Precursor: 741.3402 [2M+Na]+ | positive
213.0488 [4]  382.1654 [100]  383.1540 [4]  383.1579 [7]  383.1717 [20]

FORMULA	C21H21N5O
PRECURSOR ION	C42H42N10NaO2+
RDBE	14
INSTRUMENT	Bruker timsTOF Pro 2
COLLISION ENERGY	60 eV
CCS	279.5
